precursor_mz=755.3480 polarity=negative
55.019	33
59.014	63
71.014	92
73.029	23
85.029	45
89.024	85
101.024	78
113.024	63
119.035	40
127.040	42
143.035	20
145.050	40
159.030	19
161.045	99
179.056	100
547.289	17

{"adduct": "[M+HCOO]-", "neutral_mass": "710.3514", "formula": "C36H54O14", "precursor_ion": "C37H55O16-", "fragments": "179.056 C6H11O6-, 161.045 C6H9O5-, 101.024 C4H5O3-, 89.024 C3H5O3-, 71.014 C3H3O2-", "class": "Steroids and steroid derivatives / Steroid lactones", "np_class": "Terpenoids / Steroids / Cardenolides", "name": "Boivinide A", "smiles": "COC1C(O)C(OC2CCC3(C=O)C(CCC4C3CCC3(C)C(C5=CC(=O)OC5)CCC43O)C2)OC(C)C1OC1OC(CO)C(O)C(O)C1O", "reported_from": "Strophanthus boivinii, Apocynum cannabinum", "instrument": "Orbitrap ID-X, MSn scans merged into one pseudo-MS2", "collision_energy": "NCE 20/30/40/60 merged"}
